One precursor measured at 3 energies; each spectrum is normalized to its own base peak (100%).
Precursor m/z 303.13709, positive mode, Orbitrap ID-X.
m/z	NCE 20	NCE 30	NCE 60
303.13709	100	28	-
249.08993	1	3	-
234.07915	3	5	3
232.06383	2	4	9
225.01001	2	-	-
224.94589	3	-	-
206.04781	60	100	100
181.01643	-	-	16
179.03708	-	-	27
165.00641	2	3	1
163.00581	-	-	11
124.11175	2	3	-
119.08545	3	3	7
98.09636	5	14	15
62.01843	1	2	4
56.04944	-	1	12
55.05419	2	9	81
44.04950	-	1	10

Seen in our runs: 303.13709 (C16H20ClN4+) tops the low-energy scan, 206.04781 (C10H9ClN3+) tops the high-energy scan.
Ion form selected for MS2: [M+H]+. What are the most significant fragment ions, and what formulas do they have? 206.04781 C10H9ClN3+, 163.00581 C8H4ClN2+, 98.09636 C6H12N+, 56.04944 C3H6N+, 55.05419 C4H7+, 44.04950 C2H6N+. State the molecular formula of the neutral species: C16H19ClN4. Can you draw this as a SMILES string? Clc1ccc2nc(N3CCN(C4CCC4)CC3)cnc2c1.
